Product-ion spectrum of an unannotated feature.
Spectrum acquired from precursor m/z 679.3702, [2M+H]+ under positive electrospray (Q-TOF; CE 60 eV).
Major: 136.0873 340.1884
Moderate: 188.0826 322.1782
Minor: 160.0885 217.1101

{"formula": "C17H21N7O", "groups": "amide; pyridine; pyrazole", "smiles": "Cc1cc(C(=O)NCCc2nnc3n2CCC3)c2c(C)nn(C)c2n1"}
